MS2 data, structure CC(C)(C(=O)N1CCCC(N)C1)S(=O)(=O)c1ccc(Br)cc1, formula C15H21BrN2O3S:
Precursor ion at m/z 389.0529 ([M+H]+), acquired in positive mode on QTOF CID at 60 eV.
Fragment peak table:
| m/z | rel. int. | ion |
|---|---|---|
| 72.082 | 5 | C4H10N+ |
| 82.066 | 12 | C5H8N+ |
| 84.082 | 22 | C5H10N+ |
| 110.096 | 5 | C7H12N+ |
| 152.108 | 16 | C9H14NO+ |
| 154.946 | 9 |  |
| 174.922 | 36 | C5H4BrS+ |
| 202.916 | 100 | C6H4BrOS+ |
Collision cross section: 179.6
